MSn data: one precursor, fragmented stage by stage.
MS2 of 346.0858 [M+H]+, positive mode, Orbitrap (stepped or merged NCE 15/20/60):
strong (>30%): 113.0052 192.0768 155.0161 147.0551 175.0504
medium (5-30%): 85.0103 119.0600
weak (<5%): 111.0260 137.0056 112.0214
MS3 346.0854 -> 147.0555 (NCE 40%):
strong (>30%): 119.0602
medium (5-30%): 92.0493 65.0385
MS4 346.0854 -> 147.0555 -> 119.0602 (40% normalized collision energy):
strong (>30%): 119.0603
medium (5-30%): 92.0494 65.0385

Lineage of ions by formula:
C16H16N3O4S+ -(C8H9NO3S)-> C8H7N2O+ -(CO)-> C7H7N2+
Formula: C16H15N3O4S
Smiles: O=C(O)CC(NC(=O)Cn1c(=O)[nH]c2ccccc21)c1cccs1
